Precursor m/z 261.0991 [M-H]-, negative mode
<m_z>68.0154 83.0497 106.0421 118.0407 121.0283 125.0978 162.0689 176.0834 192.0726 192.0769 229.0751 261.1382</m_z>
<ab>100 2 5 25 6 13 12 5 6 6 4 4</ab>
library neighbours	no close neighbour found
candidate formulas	C12H14N4O3 (-0.8 ppm), C12H22O2S2 (+1.0 ppm), C11H18O7 (+4.3 ppm), C12H19FO3S (+9.5 ppm), C6H16F2N4O5 (-9.5 ppm); 17 CHNOPSFCl formulas within 10 ppm
formula	C12H14N4O3
fragments	192.0769 C9H10N3O2-, 162.0689 C8H8N3O-, 118.0407 C6H4N3-, 106.0421 C5H4N3-, 68.0154 C3H2NO-
smiles	O=C(Nc1cc(C2CCCOC2)[nH]n1)c1ccon1
instrument	Bruker timsTOF Pro 2
collision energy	40 eV
ccs	163.1
